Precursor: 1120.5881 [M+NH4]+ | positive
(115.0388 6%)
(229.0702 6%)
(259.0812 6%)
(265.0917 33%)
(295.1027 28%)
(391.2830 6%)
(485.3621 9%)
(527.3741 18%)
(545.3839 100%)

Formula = C54H86O23
Class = Prenol lipids / Triterpenoids
Groups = ester; alcohol; glycoside; steroid-type tetracycle
Smiles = C=C(C)C(C)C1OC23CC4(CO2)C(CCC2C5(C)CCC(OC6OCC(O)C(OC7OC(CO)C(O)C(OC8OCC(O)C(O)C8O)C7O)C6OC6OC(CO)C(O)C6O)C(C)(C)C5CCC24C)C3C(C)(O)C1OC(C)=O
Instrument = Orbitrap ID-X
Collision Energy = 15% (normalized)
